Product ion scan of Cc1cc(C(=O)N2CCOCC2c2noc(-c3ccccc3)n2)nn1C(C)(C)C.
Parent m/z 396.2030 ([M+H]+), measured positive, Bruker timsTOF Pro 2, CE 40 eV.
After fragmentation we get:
86.0603, 73
105.0337, 59
109.0400, 999
194.0928, 236
